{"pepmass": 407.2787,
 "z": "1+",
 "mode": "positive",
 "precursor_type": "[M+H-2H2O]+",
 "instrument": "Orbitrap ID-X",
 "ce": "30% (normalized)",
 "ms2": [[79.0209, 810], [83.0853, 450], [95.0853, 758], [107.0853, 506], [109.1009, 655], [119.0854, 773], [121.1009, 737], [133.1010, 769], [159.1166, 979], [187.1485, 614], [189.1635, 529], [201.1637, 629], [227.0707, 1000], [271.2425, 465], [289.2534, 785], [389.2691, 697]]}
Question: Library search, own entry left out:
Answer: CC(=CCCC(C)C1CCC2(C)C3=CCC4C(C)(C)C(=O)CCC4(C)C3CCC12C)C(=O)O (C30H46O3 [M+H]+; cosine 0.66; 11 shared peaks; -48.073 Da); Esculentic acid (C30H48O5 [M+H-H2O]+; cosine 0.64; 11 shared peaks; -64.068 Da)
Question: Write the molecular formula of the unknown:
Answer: C24H42O7
Question: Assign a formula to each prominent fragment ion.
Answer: 289.2534 C20H33O+, 159.1166 C12H15+, 133.1010 C10H13+, 119.0854 C9H11+, 95.0853 C7H11+
Question: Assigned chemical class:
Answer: Diterpenoids
Question: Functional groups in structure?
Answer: carboxylic acid, ester, alcohol
Question: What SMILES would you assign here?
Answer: CC(CCOC(=O)CCC(=O)O)CCC1(C)C(C)CCC2(C)C1CC(O)C(O)C2(C)O
